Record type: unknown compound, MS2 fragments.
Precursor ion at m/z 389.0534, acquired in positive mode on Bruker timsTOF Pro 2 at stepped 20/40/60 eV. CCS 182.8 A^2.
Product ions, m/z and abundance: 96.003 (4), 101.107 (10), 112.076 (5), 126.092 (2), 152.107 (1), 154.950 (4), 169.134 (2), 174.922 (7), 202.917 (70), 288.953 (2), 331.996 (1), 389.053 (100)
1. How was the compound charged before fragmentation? [M+H]+
2. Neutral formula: C15H21BrN2O3S
3. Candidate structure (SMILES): C1CNCC(C)N1C(=O)C(C)CS(=O)(=O)c1ccc(Br)cc1
